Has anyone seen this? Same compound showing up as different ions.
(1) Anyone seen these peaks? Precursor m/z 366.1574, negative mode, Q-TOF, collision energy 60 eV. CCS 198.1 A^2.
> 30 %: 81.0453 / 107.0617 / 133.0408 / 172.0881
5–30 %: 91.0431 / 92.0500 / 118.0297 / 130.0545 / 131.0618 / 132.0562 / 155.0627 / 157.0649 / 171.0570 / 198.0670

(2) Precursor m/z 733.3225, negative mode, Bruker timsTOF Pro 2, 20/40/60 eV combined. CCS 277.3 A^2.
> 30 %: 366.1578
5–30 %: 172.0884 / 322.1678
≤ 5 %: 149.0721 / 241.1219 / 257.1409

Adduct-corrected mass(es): 367.1647 from 366.1574 as [M-H]-; 367.1649 from 733.3225 as [2M-H]-.
formula	C19H21N5O3
fragments	from the [2M-H]- precursor, 366.1578 C19H20N5O3-; 322.1678 C18H20N5O-; 172.0884 C10H10N3-; 149.0721 C8H9N2O-
smiles	Cc1nn(C)c(C)c1CC(=O)Nc1cccc(-n2ncc(C(=O)O)c2C)c1
